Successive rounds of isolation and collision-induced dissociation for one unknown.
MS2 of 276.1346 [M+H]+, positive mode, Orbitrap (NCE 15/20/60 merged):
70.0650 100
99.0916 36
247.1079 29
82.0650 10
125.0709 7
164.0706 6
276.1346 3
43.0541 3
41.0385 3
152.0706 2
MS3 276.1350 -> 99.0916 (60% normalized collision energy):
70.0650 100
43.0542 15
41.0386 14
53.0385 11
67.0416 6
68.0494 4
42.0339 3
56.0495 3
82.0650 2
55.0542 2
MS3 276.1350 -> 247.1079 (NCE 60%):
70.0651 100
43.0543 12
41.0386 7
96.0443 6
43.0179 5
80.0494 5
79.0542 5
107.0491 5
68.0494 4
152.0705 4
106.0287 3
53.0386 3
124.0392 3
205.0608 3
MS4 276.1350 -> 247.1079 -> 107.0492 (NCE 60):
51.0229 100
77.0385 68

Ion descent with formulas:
C14H18N3O3+ -(C9H7NO3)-> C5H11N2+
C14H18N3O3+ -(CH3N)-> C13H15N2O3+ -(C6H8N2O2)-> C7H7O+
formula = C14H17N3O3
smiles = O=C(Nc1cccc2c1OCCO2)NC1C2CNCC21
